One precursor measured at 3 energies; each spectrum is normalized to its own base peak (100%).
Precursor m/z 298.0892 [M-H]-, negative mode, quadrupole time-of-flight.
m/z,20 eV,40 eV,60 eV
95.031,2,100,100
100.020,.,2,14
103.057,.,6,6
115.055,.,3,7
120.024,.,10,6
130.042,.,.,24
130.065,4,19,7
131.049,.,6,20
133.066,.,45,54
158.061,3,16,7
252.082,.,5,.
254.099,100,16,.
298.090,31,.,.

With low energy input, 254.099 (C16H13FNO-) is the prominent product ion; with high energy input, 95.031 (C6H4F-) is.
Q: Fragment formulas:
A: 254.099 C16H13FNO-; 158.061 C10H8NO-; 133.066 C9H9O-; 131.049 C9H7O-; 130.065 C9H8N-; 130.042 C9H6O-; 120.024 C7H3FN-; 95.031 C6H4F-
Q: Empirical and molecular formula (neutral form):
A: C17H14FNO3
Q: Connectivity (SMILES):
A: O=C(O)c1cccc2c1CCN(C(=O)c1ccc(F)cc1)C2
